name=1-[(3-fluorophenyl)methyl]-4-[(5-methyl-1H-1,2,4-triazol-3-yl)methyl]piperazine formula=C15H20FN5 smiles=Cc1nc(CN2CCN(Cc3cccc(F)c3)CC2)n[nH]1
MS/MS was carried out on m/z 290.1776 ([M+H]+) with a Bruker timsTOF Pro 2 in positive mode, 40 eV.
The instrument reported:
# Ion m/z,rel_int,assignment
70.066,2.5,C4H8N+
95.061,2.7,C5H7N2+
98.084,43.3,C5H10N2+
109.045,100.0,C7H6F+
123.061,2.6,C8H8F+
133.046,2.6,C9H6F+
135.047,2.6,C8H6FN+
135.062,5.9,C9H8F+
147.081,3.0,C8H9N3+
163.081,2.6,C10H10FN+
164.088,51.5,C10H11FN+
176.086,7.8,C11H11FN+
207.130,62.0,C12H16FN2+
Ion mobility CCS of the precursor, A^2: 165.1
